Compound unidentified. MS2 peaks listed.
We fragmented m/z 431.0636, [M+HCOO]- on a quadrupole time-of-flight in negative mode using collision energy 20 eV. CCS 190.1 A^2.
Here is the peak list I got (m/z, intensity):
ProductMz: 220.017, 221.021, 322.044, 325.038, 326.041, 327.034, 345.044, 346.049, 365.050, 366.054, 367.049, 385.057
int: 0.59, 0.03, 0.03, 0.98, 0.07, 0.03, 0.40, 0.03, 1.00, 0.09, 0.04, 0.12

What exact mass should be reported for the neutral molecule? 386.0645
The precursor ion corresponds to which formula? C18H15ClF3N2O5-
Any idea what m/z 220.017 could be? C11H7ClNO2-
Molecular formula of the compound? C17H14ClF3N2O3
Equivalents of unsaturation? 10
SMILES: NC(=O)C1CN(C(=O)c2ccc(-c3ccccc3Cl)o2)CC1C(F)(F)F
